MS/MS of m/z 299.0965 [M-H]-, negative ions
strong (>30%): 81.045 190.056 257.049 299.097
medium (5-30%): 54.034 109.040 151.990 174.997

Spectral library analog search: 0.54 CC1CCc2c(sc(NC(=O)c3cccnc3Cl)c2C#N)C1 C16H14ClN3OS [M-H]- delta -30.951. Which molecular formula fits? C15H16N4OS. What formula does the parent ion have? C15H15N4OS-. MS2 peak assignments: 257.049 C12H9N4OS-, 190.056 C10H10N2S-, 174.997 C8H3N2OS-, 109.040 C5H5N2O-, 81.045 C4H5N2-. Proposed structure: CC1CCc2c(sc(NC(=O)c3ccn(C)n3)c2C#N)C1. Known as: N-(3-cyano-6-methyl-4,5,6,7-tetrahydro-1-benzothiophen-2-yl)-1-methyl-1H-pyrazole-3-carboxamide. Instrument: Orbitrap ID-X. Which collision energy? NCE 45%.
